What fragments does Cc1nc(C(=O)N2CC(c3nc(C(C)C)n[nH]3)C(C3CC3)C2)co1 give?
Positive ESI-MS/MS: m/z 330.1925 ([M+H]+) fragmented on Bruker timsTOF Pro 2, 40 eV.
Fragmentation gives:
* 82.029,4 [C4H4NO+]
* 110.024,100 [C5H4NO2+]
* 112.088,13 [C5H10N3+]
* 125.095,3
* 138.103,7 [C7H12N3+]
* 150.103,11 [C8H12N3+]
* 162.103,5 [C9H12N3+]
* 176.119,8 [C10H14N3+]
* 177.118,5
* 188.119,4 [C11H14N3+]
* 189.126,5
* 190.133,6 [C11H16N3+]
* 191.133,5
* 192.150,29 [C11H18N3+]
* 204.150,19 [C12H18N3+]
* 219.114,3 [C12H15N2O2+]
* 219.161,3 [C12H19N4+]
Collision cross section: 177.9
